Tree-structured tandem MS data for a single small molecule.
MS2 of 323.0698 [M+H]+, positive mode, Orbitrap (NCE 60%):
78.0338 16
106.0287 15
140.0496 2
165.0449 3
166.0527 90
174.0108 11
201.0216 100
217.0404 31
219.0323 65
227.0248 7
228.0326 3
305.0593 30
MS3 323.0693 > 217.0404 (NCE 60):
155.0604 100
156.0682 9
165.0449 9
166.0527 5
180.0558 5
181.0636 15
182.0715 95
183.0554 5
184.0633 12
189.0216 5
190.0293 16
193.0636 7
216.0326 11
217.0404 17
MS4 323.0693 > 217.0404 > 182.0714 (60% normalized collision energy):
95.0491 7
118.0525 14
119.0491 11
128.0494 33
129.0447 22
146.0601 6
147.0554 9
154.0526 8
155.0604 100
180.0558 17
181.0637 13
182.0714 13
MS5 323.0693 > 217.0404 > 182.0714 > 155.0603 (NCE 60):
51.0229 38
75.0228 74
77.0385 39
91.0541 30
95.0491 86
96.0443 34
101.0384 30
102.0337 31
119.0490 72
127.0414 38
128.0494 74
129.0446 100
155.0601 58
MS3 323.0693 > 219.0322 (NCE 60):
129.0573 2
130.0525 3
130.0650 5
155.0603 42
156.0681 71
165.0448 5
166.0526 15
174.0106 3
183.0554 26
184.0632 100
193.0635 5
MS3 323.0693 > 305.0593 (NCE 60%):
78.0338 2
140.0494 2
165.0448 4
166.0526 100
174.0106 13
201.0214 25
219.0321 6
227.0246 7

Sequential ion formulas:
C17H12ClN4O+ -(H2O)-> C17H10ClN4+
Formula	C17H11ClN4O
Class	Pyridoindoles
Smiles	n1cccc(C(=O)Nc2cc(Cl)cc3c2[nH]c2cnccc23)c1
